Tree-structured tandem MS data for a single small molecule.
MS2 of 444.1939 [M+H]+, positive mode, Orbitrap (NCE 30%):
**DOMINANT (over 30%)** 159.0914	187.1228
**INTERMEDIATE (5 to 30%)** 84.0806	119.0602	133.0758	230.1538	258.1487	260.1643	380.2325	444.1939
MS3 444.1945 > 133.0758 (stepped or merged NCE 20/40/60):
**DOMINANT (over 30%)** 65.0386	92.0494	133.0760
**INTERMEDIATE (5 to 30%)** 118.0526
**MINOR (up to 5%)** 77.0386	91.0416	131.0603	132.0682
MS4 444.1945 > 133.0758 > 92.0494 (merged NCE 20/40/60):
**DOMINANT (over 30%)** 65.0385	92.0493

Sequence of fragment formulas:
C23H30N3O4S+ -(C15H21NO4S)-> C8H9N2+ -(C2H3N)-> C6H6N+
- Best-fit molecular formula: C23H29N3O4S
- 2D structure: CN1c2ccccc2N(C2CCN(C(=O)COc3ccc(C(C)C)cc3)CC2)S1(=O)=O
